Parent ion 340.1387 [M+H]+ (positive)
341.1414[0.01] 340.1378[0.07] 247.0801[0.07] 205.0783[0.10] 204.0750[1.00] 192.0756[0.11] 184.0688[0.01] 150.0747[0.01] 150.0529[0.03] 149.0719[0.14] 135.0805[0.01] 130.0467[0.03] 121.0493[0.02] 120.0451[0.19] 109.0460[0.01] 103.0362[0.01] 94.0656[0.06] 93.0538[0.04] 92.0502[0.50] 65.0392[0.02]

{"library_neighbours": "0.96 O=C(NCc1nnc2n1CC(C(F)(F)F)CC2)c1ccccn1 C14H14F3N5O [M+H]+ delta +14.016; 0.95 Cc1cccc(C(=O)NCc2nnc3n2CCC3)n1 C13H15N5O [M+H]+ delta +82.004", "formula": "C15H16F3N5O", "fragments": "247.0801 C9H10F3N4O+; 204.0750 C8H9F3N3+; 192.0756 C7H9F3N3+; 149.0719 C8H9N2O+; 120.0451 C7H6NO+", "smiles": "Cc1cccc(C(=O)NCc2nnc3n2CCC(C(F)(F)F)C3)n1", "instrument": "Bruker timsTOF Pro 2", "collision_energy": "40 eV", "ccs": "177.4"}
